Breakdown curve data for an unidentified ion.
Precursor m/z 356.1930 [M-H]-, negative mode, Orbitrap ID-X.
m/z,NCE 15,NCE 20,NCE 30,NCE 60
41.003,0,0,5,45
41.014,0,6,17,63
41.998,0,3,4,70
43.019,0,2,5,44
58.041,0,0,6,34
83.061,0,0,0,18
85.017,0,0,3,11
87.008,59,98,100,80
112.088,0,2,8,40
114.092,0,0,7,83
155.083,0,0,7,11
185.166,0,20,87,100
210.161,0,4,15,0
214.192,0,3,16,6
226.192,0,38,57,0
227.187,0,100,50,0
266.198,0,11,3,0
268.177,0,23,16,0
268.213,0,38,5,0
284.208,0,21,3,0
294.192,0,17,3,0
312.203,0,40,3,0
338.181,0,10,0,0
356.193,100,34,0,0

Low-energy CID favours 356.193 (C15H26N5O5-), whereas high-energy CID favours 185.166 (C10H21N2O-).
- List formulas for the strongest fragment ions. 312.203 C14H26N5O3-, 294.192 C14H24N5O2-, 284.208 C13H26N5O2-, 268.213 C13H26N5O-, 268.177 C12H22N5O2-, 266.198 C13H24N5O-, 227.187 C11H23N4O-, 214.192 C11H24N3O-
- Determine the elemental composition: C15H27N5O5
- What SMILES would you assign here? C(CCN=C(N)N)CNC(=O)C(CC(C)C)NC(=O)C1OC1C(=O)O
